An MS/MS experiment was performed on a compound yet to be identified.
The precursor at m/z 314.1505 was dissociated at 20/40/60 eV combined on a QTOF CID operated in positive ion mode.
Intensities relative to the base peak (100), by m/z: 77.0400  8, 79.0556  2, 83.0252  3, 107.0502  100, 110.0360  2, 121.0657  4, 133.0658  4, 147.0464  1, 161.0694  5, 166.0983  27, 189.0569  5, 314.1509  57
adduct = [M+H]+
neutral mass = 313.1426
precursor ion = C17H20N3O3+
fragments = 166.0983 C8H12N3O+; 107.0502 C7H7O+; 77.0400 C6H5+
diagnostic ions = 107.0502 = hydroxybenzyl; 77.0400 = phenyl
formula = C17H19N3O3
rdbe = 10
groups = phenol; benzene ring
smiles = CC(C)(C)c1nc(-c2noc(CCc3ccc(O)cc3)n2)co1
